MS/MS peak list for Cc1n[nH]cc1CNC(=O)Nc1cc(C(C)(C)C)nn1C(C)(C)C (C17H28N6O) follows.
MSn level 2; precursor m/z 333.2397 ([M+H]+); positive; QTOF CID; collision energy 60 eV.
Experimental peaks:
84.057 <0.03>;
95.061 <0.69>;
110.036 <0.17>;
140.119 <0.04>;
150.067 <0.03>;
151.075 <0.06>;
166.098 <1.00>
